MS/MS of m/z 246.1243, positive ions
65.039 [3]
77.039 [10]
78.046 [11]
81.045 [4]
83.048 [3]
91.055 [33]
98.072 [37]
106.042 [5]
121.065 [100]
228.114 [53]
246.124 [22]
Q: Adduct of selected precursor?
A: [M+H]+
Q: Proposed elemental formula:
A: C13H15N3O2
Q: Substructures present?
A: amide, methoxy, benzene ring, pyrazole
Q: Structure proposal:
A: COc1cccc(CC(=O)Nc2ccn(C)n2)c1
Q: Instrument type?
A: Bruker timsTOF Pro 2
Q: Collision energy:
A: stepped 20/40/60 eV
Q: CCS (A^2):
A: 157.5
